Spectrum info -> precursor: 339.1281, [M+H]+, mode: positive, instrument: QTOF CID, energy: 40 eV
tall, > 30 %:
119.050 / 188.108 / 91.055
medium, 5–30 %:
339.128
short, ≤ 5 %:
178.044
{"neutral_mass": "338.1201", "precursor_ion": "C18H19N4OS+", "fragments": "188.108 C12H14NO+, 119.050 C8H7O+, 91.055 C7H7+", "formula": "C18H18N4OS", "rdbe": "12", "groups": "amide, aniline nitrogen, benzene ring, pyridine, piperazine, thiazole", "smiles": "Cc1cccc(C(=O)N2CCN(c3nc4cccnc4s3)CC2)c1"}
